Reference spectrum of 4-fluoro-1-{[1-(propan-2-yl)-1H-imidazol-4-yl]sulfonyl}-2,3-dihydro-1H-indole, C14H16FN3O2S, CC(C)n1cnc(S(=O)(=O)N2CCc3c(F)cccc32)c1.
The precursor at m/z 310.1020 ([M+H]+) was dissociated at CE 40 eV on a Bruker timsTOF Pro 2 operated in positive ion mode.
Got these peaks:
m/z	height	Annotation
137.064	100
136.056	69	C8H7FN+
109.045	5	C7H6F+
